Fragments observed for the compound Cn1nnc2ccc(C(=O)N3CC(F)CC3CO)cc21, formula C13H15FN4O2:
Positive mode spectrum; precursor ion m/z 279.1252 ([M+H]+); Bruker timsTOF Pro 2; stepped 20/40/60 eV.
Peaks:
77.0399 3
78.0404 3
102.0722 3 C5H9FN+
104.0506 6 C4H7FNO+
133.0644 32
160.0516 17
162.0675 4
178.0624 6
259.1204 8 C13H15N4O2+
279.1259 100 C13H16FN4O2+
CCS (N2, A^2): 165.1
